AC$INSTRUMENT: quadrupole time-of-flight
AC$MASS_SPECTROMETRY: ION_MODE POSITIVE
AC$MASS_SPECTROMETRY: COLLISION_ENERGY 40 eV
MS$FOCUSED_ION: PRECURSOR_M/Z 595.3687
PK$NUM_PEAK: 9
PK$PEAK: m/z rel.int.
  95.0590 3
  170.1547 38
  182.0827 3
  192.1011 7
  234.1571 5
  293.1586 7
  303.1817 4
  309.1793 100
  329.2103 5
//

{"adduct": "[2M+Na]+", "formula": "C14H26N2O4", "smiles": "CC1CN(C(C(=O)NC(C)C(=O)O)C(C)C)CC(C)O1"}
